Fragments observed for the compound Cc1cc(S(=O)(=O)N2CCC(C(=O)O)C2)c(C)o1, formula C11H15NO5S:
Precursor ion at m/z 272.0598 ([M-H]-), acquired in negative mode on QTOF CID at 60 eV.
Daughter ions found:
strong (>30%): 63.963 64.971 95.051
weak (<5%): 66.034 79.982 93.034 134.026
